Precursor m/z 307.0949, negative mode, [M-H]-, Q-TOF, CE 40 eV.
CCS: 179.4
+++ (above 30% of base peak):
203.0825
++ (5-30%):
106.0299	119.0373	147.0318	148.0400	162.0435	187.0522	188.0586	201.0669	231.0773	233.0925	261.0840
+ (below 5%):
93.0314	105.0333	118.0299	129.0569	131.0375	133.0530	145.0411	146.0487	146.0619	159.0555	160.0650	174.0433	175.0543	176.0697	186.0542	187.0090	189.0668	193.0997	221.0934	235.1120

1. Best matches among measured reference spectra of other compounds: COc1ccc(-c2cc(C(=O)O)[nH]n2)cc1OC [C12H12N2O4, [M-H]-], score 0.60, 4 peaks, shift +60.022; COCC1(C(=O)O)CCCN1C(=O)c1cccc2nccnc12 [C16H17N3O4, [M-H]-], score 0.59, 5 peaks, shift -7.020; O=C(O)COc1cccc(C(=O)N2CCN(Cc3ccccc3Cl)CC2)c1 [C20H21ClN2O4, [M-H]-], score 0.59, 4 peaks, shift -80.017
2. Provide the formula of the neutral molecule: C14H16N2O6
3. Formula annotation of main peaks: 233.0925 C12H13N2O3-, 231.0773 C12H11N2O3-, 203.0825 C11H11N2O2-, 201.0669 C11H9N2O2-, 162.0435 C8H6N2O2-, 148.0400 C8H6NO2-, 119.0373 C7H5NO-, 106.0299 C6H4NO-
4. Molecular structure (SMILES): COCCN(CC(=O)O)C(=O)c1ccc2c(c1)NC(=O)CO2
